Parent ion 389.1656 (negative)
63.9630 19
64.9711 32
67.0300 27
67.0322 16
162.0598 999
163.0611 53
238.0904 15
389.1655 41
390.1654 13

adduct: [M-H]-
formula: C19H26N4O3S
rdbe: 9
smiles: O=C(NCCCn1ccnc1)c1cccc(S(=O)(=O)N2CCCCCC2)c1
instrument: Bruker timsTOF Pro 2
collision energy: 40 eV
ccs: 197.6
